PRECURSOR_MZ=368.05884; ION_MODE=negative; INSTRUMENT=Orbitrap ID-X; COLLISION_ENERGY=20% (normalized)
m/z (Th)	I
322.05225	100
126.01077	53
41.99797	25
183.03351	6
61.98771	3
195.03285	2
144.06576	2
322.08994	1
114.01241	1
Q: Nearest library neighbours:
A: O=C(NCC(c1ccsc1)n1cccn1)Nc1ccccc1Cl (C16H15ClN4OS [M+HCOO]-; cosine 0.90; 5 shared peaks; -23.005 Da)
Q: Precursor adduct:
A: [M+HCOO]-
Q: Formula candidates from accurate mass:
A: C9H19ClFNO6S (+0.2 ppm), C13H14ClN5OS (-0.4 ppm), C18H10FNO4 (+3.9 ppm), C10H21Cl2FNO3P (-4.3 ppm); 41 CHNOPSFCl formulas within 5 ppm
Q: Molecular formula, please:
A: C13H14ClN5OS
Q: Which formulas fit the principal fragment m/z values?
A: 322.05225 C13H13ClN5OS-, 183.03351 C8H8ClN2O-, 41.99797 CNO-
Q: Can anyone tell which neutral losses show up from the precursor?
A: CH2O2 (formic acid from the adduct) to 322.05225
Q: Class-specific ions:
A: 41.99797 = cyanate
Q: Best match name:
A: 1-(3-Chlorophenyl)-3-[1-(5-methyl-1,3,4-thiadiazol-2-yl)azetidin-3-yl]urea
Q: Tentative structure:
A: Cc1nnc(N2CC(NC(=O)Nc3cccc(Cl)c3)C2)s1
